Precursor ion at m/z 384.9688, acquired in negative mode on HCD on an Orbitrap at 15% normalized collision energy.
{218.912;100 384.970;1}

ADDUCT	[M-H]-
FORMULA	C14H15BrN2O2S2
FRAGMENTS	218.912 C6H4BrO2S-
SMILES	CC(C)C(=NNS(=O)(=O)c1ccc(Br)cc1)c1cccs1
